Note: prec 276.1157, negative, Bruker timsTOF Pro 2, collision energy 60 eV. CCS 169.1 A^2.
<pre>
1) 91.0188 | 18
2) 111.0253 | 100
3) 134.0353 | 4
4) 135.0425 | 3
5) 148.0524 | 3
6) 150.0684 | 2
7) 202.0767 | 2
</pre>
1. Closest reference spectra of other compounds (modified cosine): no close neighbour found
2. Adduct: [M-H]-
3. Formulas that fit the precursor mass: C14H16FN3O2 (+1.2 ppm), C9H17ClFN7 (+4.2 ppm), C8H18F3N3O4 (-7.1 ppm); 18 CHNOPSFCl formulas within 10 ppm
4. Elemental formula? C14H16FN3O2
5. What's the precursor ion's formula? C14H15FN3O2-
6. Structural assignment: CC(C)c1cc(NC(=O)COc2ccc(F)cc2)[nH]n1
